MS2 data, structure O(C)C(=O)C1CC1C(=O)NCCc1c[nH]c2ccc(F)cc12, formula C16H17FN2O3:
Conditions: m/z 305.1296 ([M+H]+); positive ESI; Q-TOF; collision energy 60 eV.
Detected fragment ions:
<pre>
(71.0495; 5) = C4H7O+
(99.0442; 4) = C5H7O2+
(101.0394; 6)
(109.0450; 29) = C7H6F+
(115.0549; 100)
(125.0391; 4) = C10H5+
(133.0455; 31) = C9H6F+
(134.0454; 16)
(135.0484; 27) = C8H6FN+
(135.0610; 29)
(141.0583; 5)
(142.0660; 20)
(145.0448; 18) = C10H6F+
(146.0404; 18) = C9H5FN+
(160.0552; 6) = C10H7FN+
(161.0640; 77) = C10H8FN+
(162.0717; 87) = C10H9FN+
(172.0550; 4)
(185.0640; 12)
(186.0708; 7)
</pre>
CCS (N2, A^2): 167.9
